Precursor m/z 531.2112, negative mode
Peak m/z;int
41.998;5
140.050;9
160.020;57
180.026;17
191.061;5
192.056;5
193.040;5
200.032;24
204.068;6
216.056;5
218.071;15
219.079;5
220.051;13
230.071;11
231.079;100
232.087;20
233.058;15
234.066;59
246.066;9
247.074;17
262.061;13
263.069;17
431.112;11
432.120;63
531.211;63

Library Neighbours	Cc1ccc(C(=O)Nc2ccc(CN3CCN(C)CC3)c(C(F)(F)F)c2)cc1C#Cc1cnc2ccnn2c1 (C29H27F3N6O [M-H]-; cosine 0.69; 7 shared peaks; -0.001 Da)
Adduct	[M-H]-
Neutral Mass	532.2198
Formula	C29H27F3N6O
Fragments	263.069 C15H10F3O-, 246.066 C15H8N3O-, 232.087 C15H10N3-, 230.071 C15H8N3-, 218.071 C14H8N3-
Diagnostic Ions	41.998 = cyanate
Class	Benzene and substituted derivatives / Anilides
Smiles	Cc1ccc(C(=O)Nc2ccc(CN3CCN(C)CC3)c(C(F)(F)F)c2)cc1C#Cc1cnc2cccnn12
Name	Ponatinib
Instrument	Orbitrap ID-X, MSn scans merged into one pseudo-MS2
Collision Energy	stepped or merged NCE 20/40/45/60
